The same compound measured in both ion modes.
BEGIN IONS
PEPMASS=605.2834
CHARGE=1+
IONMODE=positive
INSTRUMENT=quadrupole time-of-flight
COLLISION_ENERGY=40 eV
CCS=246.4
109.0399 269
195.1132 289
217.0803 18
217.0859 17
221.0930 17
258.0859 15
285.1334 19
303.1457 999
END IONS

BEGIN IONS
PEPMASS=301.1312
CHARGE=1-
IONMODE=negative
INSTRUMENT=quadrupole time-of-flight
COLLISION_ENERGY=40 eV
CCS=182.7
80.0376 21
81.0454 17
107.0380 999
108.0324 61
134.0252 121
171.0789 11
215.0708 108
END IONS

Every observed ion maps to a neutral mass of 302.1381 from 605.2834 as [2M+H]+; 302.1385 from 301.1312 as [M-H]-.
{"formula": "C15H18N4O3", "fragments": "from the [M-H]- precursor, 134.0252 C7H4NO2-, 108.0324 C5H4N2O-", "smiles": "c1[nH]c(C)nc1C(=O)Nc1ccc(OCC(=O)N(C)C)cc1", "name": "N-{4-[(dimethylcarbamoyl)methoxy]phenyl}-2-methyl-1H-imidazole-4-carboxamide"}
